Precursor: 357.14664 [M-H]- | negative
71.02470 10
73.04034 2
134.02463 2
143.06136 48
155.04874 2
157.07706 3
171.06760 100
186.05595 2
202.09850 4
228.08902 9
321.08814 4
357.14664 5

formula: C20H18N6O
class: Tryptamines and derivatives
smiles: NC(Cc1c[nH]c2ccccc12)C(=O)NN=Cc1ccc2nccnc2c1
name: Rhosin
instrument: Orbitrap ID-X
collision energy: NCE 30
